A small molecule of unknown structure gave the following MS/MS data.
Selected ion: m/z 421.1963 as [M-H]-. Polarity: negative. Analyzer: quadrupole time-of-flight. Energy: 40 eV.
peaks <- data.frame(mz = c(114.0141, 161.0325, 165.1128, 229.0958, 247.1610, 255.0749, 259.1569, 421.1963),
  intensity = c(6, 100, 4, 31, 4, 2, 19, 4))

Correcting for [M-H]-, the parent compound comes out at 421.1963 + 1.0073 = 422.2036 Da.
Formula: C20H25F3N6O, -1.5 ppm, RDBE 10 (one of 121 candidates at 10 ppm).
Top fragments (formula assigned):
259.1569 C14H19N4O-, loss of C6H5F3N2
229.0958 C11H12F3N2-, loss of C9H12N4O
165.1128 C8H13N4-, loss of C12H11F3N2O
161.0325 C6H4F3N2-, loss of C14H20N4O
Rough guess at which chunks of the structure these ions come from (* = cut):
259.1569 *CCC(CC*)C(=O)NCc1nnc2n1CCCCC2
229.0958 *C1CCN(c2ccc(C(F)(F)F)cn2)CC1
165.1128 *NCc1nnc2n1CCCCC2
161.0325 *N(*)c1ccc(C(F)(F)F)cn1
The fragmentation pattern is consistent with O=C(NCc1nnc2n1CCCCC2)C1CCN(c2ccc(C(F)(F)F)cn2)CC1, formula C20H25F3N6O.
